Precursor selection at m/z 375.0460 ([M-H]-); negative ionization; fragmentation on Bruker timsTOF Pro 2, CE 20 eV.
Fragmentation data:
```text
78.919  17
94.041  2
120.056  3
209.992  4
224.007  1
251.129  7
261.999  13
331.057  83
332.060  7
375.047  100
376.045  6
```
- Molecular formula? C16H17BrN4O2
- Structure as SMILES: O=C(O)c1ccc(CN2CCN(c3cnccn3)CC2)c(Br)c1
